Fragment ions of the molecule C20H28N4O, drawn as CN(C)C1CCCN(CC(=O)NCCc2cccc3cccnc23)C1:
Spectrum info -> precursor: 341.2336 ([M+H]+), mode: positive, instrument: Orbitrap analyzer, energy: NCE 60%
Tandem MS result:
x: [69.070,84.080,96.081,114.091,124.076,156.081,195.092]
i: [3,2,25,7,8,100,2]
annotation: ["C5H9+","C5H10N+","C6H10N+","C6H12NO+","C7H10NO+","C11H10N+","C13H11N2+"]
